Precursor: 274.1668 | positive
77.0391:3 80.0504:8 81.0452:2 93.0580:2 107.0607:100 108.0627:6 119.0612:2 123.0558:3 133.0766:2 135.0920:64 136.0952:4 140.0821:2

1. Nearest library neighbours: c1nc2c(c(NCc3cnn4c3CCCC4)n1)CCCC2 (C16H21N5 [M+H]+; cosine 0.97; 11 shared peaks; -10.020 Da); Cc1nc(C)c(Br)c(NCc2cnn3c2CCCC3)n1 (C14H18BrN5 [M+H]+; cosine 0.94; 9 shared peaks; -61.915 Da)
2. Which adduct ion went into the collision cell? [M+H]+
3. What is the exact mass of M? 273.1590
4. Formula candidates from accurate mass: C14H19N5O (+2.1 ppm), C12H24N3O2P (-4.0 ppm), C13H24ClN3O (-4.6 ppm); 9 CHNOPSFCl formulas within 10 ppm
5. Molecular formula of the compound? C14H19N5O
6. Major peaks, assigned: 135.0920 C8H11N2+; 107.0607 C6H7N2+
7. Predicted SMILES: COc1nc(C)cc(NCc2cnn3c2CCCC3)n1
8. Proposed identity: 2-methoxy-6-methyl-N-({4H,5H,6H,7H-pyrazolo[1,5-a]pyridin-3-yl}methyl)pyrimidin-4-amine
9. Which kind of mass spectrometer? Bruker timsTOF Pro 2
10. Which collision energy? 60 eV
11. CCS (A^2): 169.4
